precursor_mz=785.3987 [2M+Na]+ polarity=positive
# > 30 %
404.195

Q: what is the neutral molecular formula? C22H27N3O3. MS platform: Bruker timsTOF Pro 2. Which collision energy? 60 eV. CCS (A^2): 280.2.
